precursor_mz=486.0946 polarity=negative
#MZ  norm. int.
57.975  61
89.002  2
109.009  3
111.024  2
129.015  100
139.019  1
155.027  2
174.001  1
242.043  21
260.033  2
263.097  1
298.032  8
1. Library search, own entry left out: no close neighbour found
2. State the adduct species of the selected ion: [M+HCOO]-
3. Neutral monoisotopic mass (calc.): 441.0959
4. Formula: C22H17F2N3O3S
5. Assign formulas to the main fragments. 242.043 C14H6F2NO-
6. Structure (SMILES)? Cc1nc2scc(-c3cccc(NC(=O)COc4ccc(F)cc4F)c3)n2c(=O)c1C
7. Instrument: Orbitrap ID-X
8. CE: 60% (normalized)
